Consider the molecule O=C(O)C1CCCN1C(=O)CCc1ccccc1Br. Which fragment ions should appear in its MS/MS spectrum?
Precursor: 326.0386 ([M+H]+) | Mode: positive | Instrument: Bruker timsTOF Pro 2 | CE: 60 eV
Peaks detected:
> 70.0667 11 [C4H8N+]
> 77.0406 13 [C6H5+]
> 102.0467 8 [C8H6+]
> 103.0571 9
> 104.0627 100 [C8H8+]
> 168.9656 26 [C7H6Br+]
> 182.9837 10
CCS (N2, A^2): 160.0
